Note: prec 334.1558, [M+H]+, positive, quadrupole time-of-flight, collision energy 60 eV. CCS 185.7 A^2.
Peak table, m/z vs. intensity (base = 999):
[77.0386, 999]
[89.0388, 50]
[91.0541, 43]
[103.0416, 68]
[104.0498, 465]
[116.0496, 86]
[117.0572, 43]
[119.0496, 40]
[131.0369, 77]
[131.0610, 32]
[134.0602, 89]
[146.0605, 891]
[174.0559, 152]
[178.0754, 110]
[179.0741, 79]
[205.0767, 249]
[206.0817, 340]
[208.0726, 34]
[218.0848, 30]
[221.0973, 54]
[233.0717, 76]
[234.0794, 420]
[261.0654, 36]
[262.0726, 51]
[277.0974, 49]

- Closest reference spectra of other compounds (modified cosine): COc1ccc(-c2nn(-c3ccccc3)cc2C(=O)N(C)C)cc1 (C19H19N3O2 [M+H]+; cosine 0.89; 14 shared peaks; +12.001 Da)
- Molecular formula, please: C20H19N3O2
- Interpreted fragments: 262.0726 C16H10N2O2+; 234.0794 C15H10N2O+; 233.0717 C15H9N2O+; 205.0767 C14H9N2+; 77.0386 C6H5+
- Molecular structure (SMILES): COc1ccc(-c2nn(-c3ccccc3)cc2C(=O)N2CCC2)cc1
